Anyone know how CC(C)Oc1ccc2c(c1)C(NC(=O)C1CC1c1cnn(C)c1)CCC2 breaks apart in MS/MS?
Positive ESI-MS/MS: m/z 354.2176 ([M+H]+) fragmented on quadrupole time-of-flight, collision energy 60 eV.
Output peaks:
peaks = [(77.0392, 6, "C6H5+"), (80.0499, 5, "C5H6N+"), (91.0546, 41, "C7H7+"), (94.0657, 8, "C6H8N+"), (104.0561, 4), (107.0496, 55, "C7H7O+"), (117.0704, 7, "C9H9+"), (119.0859, 33, "C9H11+"), (121.0764, 13, "C7H9N2+"), (127.0547, 5, "C10H7+"), (128.0623, 6, "C10H8+"), (129.0700, 7, "C10H9+"), (131.0495, 7, "C9H7O+"), (132.0573, 36, "C7H6N3+"), (145.0651, 5, "C10H9O+"), (147.0808, 100, "C10H11O+")]
